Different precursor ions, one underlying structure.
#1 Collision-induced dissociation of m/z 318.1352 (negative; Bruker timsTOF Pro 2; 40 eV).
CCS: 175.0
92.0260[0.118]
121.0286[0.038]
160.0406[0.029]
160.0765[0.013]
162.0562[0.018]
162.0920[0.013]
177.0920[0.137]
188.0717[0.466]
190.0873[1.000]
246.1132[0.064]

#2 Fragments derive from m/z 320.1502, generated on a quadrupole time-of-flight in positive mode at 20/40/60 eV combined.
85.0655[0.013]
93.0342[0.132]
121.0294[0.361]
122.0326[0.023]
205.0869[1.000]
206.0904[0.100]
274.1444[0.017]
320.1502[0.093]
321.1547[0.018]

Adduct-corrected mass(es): 319.1425 from 318.1352 as [M-H]-, 319.1429 from 320.1502 as [M+H]+.
1. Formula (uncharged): C17H21NO5
2. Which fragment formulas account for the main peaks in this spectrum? from the [M+H]+ precursor, 205.0869 C12H13O3+, 121.0294 C7H5O2+, 93.0342 C6H5O+
3. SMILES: O=C(O)C1CCCN1C(=O)c1cccc(OCC2CCCO2)c1
4. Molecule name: 1-{3-[(oxolan-2-yl)methoxy]benzoyl}pyrrolidine-2-carboxylic acid
